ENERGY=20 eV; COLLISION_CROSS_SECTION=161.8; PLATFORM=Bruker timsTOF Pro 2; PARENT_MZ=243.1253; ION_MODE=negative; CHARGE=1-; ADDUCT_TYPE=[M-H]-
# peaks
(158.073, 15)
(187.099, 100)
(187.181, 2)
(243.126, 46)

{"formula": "C13H16N4O", "fragments": "187.099 C10H11N4-, 158.073 C9H8N3-", "rdbe": "8", "smiles": "CCC(=O)NCCc1nc(-c2ccccc2)n[nH]1"}
